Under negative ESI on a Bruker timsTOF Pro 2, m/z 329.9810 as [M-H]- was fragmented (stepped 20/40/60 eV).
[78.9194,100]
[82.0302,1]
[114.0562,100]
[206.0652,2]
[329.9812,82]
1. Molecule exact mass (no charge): 330.9878
2. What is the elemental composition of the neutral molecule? C12H14BrNO3S
3. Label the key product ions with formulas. 114.0562 C5H8NO2-, 78.9194 Br-
4. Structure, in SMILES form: O=C(O)C1CCN(C(=O)CCc2cc(Br)cs2)C1
